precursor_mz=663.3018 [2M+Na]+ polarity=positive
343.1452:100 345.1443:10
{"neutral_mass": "320.1558", "formula": "C17H24N2O2S", "precursor_ion": "C34H48N4NaO4S2+", "instrument": "Bruker timsTOF Pro 2", "collision_energy": "20/40/60 eV combined", "ccs": "250.1"}
